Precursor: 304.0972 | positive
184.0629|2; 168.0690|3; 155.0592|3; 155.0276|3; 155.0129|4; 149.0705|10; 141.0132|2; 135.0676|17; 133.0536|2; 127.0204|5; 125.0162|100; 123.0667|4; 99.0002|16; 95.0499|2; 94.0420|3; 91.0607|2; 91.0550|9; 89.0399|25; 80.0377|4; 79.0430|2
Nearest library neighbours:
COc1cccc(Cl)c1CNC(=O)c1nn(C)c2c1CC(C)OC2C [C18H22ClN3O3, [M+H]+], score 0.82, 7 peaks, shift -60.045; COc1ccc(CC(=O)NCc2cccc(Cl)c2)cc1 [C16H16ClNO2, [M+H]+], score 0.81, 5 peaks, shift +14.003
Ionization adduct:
[M+H]+
Which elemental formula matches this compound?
C14H14ClN5O
Deduce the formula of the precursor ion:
C14H15ClN5O+
Notable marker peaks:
125.0162 = chlorobenzyl; 91.0550 = benzyl/tropylium
RDBE:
10
Structure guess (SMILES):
COc1cccc(Cl)c1CNc1ccc2nc(C)nn2n1
MS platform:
Bruker timsTOF Pro 2
Which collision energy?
60 eV
